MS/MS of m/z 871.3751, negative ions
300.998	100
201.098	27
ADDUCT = [M-H]-
NEUTRAL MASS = 872.3817
FORMULA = C42H52N10O11
SMILES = C(=O)(NC(CO)C(=O)NC(Cc1ccccc1)C(=O)NC(Cc1ccc(O)cc1)C(=O)NC(CO)C(=O)NC(Cc1c[nH]c2ccccc12)C(=O)NCC(N)=O)C(C)NC(=O)CN
NAME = Leucokinin VIII
INSTRUMENT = Orbitrap ID-X
COLLISION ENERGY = NCE 30%
